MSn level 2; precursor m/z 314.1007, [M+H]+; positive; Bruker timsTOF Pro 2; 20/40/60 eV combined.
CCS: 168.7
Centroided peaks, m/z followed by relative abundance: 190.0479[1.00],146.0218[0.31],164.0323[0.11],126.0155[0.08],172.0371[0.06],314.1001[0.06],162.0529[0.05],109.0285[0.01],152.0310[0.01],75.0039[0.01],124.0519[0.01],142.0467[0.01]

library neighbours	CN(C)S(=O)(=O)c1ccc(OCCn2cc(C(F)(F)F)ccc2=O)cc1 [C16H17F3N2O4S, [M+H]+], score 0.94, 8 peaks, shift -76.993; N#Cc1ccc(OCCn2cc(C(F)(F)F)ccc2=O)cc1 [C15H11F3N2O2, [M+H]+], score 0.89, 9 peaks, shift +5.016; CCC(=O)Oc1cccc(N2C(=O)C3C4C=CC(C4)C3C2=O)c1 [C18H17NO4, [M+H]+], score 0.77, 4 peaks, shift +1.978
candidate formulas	C15H14F3NO3 (+2.7 ppm), C10H15ClF3N5O (+5.4 ppm), C8H17F2N7S2 (-6.6 ppm); 51 CHNOPSFCl formulas within 10 ppm
formula	C15H14F3NO3
precursor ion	C15H15F3NO3+
fragments	190.0479 C8H7F3NO+, 164.0323 C6H5F3NO+, 146.0218 C6H3F3N+
smiles	COc1ccc(OCCn2cc(C(F)(F)F)ccc2=O)cc1
